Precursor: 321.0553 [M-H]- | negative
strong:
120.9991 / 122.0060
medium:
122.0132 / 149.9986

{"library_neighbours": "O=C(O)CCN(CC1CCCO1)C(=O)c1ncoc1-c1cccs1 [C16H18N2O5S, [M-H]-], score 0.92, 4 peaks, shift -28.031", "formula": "C14H14N2O5S", "precursor_ion": "C14H13N2O5S-", "fragments": "122.0132 C5H2N2O2-, 122.0060 C6H4NS-, 120.9991 C6H3NS-", "smiles": "O=C(O)CC1CN(C(=O)c2ncoc2-c2cccs2)CCO1", "instrument": "Bruker timsTOF Pro 2", "collision_energy": "60 eV", "ccs": "179.1"}
